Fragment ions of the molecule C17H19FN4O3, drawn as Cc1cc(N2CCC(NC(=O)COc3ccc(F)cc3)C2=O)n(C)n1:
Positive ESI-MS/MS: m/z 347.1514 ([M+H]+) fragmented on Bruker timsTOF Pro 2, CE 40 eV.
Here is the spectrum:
strong (>30%): 124.0874 [C6H10N3+] 193.1089 [C9H13N4O+]
medium (5-30%): 138.0668 150.1034 165.1144 178.0983 347.1527 [C17H20FN4O3+]
weak (<5%): 112.0874 [C5H10N3+] 125.0401 [C7H6FO+] 136.0884 152.1191 207.1251 221.1045 235.1199 236.1273
Collision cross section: 188.4
